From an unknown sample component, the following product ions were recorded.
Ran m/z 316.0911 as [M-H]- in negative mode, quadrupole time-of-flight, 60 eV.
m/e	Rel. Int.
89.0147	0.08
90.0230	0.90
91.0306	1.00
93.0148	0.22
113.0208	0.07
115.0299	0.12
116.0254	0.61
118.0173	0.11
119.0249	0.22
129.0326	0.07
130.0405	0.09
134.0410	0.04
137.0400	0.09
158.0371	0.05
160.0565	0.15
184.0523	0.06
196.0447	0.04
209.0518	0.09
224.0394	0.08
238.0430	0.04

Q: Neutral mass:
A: 317.0976
Q: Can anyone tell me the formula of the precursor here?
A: C16H12F2N3O2-
Q: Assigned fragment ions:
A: 160.0565 C10H7FN-; 130.0405 C7H4N3-; 119.0249 C6H3N2O-; 118.0173 C6H2N2O-; 116.0254 C6H2N3-; 115.0299 C7H3N2-; 93.0148 C6H2F-; 91.0306 C5H3N2-
Q: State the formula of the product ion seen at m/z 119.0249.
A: C6H3N2O-
Q: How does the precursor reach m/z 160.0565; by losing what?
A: C6H5FN2O2
Q: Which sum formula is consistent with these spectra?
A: C16H13F2N3O2
Q: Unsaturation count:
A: 11
Q: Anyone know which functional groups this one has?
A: amide; alcohol; nitrile; benzene ring; pyrrolidine; aryl fluoride
Q: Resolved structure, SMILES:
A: N#Cc1cc(C(=O)N2CC(O)CC2c2cc(F)ccc2F)c[nH]1
